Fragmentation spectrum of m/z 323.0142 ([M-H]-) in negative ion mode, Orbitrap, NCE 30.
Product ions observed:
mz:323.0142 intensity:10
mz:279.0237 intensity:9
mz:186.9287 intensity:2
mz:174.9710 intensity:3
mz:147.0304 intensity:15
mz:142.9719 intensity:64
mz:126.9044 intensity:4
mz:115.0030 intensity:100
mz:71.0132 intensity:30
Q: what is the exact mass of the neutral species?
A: 324.0223
Q: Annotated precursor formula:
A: C15H12ClO4S-
Q: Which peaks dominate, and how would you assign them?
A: 279.0237 C14H12ClO2S-, 142.9719 C6H4ClS-, 71.0132 C3H3O2-
Q: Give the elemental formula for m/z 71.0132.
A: C3H3O2-
Q: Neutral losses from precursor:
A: CO2 (carbon dioxide) to 279.0237
Q: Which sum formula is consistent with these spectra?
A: C15H13ClO4S
Q: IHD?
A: 9
Q: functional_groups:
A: carboxylic acid; lactone; thioether; benzene ring; aryl chloride
Q: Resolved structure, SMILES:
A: O=C1OC2C3CC(C2Sc2ccc(Cl)cc2)C(C(=O)O)C13
